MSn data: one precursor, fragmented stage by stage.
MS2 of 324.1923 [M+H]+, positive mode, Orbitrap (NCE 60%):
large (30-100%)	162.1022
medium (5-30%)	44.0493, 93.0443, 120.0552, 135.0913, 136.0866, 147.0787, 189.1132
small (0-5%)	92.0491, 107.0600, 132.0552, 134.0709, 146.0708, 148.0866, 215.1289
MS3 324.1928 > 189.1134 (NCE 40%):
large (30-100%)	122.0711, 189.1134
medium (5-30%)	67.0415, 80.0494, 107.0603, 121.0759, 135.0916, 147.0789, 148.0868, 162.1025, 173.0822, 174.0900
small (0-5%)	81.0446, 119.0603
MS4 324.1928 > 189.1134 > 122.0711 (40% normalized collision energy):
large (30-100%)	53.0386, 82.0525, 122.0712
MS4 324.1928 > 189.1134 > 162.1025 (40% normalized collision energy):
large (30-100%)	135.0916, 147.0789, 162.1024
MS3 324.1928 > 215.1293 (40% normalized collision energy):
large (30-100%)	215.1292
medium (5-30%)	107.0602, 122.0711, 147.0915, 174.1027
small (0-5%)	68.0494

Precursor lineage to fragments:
C17H22N7+ -(C7H9N3)-> C10H13N4+ -(C4H5N)-> C6H8N3+
C17H22N7+ -(C7H9N3)-> C10H13N4+ -(CHN)-> C9H12N3+
C17H22N7+ -(C5H7N3)-> C12H15N4+
formula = C17H21N7
smiles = Cc1cc(N2CCN(c3ncncc3C)CC2)n2nc(C)cc2n1
